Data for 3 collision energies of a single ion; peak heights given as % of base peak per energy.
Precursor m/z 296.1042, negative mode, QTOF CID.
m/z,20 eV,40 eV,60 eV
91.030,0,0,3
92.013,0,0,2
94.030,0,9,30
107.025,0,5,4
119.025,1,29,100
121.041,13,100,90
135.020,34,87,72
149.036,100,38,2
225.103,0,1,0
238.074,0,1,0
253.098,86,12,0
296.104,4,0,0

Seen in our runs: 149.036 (C7H5N2O2-) tops the low-energy scan, 119.025 (C6H3N2O-) tops the high-energy scan.
How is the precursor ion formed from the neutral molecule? [M-H]-. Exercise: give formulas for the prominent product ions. 149.036 C7H5N2O2-, 135.020 C6H3N2O2-, 121.041 C6H5N2O-, 119.025 C6H3N2O-. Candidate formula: C16H15N3O3. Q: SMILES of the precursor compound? CCc1cccc(NC(=O)Cn2c(=O)oc3cccnc32)c1. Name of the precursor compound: N-(3-ethylphenyl)-2-{2-oxo-2H,3H-[1,3]oxazolo[4,5-b]pyridin-3-yl}acetamide.
